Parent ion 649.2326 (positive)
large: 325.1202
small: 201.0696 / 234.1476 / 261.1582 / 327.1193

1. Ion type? [2M+H]+
2. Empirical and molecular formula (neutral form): C13H19F3N2O2S
3. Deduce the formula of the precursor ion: C26H39F6N4O4S2+
4. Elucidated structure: CC1(CC(F)(F)F)CN(S(=O)(=O)CC2(C#N)CCCC2)C1
5. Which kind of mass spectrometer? Bruker timsTOF Pro 2
6. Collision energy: 60 eV
7. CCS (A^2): 240.2
